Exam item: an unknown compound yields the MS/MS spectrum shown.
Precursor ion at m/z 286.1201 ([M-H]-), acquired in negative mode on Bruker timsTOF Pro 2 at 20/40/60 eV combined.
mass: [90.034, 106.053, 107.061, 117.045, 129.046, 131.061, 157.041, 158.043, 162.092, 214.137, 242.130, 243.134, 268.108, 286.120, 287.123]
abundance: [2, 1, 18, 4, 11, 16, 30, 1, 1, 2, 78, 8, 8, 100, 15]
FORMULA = C15H17N3O3
SMILES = Cc1cccc2nc(C(=O)N3CCCCC3C(=O)O)cn12
